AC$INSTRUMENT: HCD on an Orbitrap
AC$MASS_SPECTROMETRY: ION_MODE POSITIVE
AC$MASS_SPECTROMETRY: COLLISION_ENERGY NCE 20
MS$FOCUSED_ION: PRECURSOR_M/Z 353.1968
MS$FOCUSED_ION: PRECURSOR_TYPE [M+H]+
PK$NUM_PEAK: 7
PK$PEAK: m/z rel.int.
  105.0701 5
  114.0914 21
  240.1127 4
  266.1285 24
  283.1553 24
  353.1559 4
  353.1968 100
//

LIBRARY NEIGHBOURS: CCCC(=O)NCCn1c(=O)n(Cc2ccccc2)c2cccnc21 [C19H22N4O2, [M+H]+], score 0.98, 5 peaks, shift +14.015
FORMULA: C20H24N4O2
SMILES: C(C)(C)C(=O)NCCn1c(=O)n(Cc2cccc(C)c2)c2cccnc21
NAME: 2-METHYL-N-(2-{1-[(3-METHYLPHENYL)METHYL]-2-OXO-1H,2H,3H-IMIDAZO[4,5-B]PYRIDIN-3-YL}ETHYL)PROPANAMIDE
